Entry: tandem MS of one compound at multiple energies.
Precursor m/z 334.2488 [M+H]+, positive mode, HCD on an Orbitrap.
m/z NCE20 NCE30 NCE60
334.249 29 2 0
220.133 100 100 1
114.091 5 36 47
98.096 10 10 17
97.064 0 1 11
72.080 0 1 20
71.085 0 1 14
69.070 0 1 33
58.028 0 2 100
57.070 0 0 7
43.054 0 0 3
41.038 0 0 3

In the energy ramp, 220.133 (C13H18NO2+) starts as the base peak and 58.028 (C2H4NO+) ends as it.
1. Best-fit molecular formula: C19H31N3O2
2. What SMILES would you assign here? c1(CNCC2CCNCC2)ccc(OCC(=O)NC(C)(C)C)cc1
